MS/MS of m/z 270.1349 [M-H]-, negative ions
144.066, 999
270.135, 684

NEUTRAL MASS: 271.1420
FORMULA: C13H21NO5
FRAGMENTS: 144.066 C6H10NO3-
GROUPS: carboxylic acid; amide; morpholine
SMILES: CC1CN(C(=O)CC2CCCCO2)CC(C(=O)O)O1
INSTRUMENT: Bruker timsTOF Pro 2
COLLISION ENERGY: stepped 20/40/60 eV
CCS: 163.3
